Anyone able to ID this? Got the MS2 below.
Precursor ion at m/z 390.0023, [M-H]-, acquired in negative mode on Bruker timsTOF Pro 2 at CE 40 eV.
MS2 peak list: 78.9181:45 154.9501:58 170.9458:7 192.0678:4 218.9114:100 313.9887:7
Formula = C14H18BrNO5S
Smiles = COC1CCN(S(=O)(=O)c2ccc(C(=O)O)cc2Br)CC1C
